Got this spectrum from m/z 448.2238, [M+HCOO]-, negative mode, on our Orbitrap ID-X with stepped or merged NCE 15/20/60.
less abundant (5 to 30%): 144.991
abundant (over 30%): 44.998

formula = C25H29N3O2
rdbe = 13
smiles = Cc1ccc(-c2nn(Cc3ccccc3)cc2C(=O)N2CCCC(C)(CO)C2)cc1
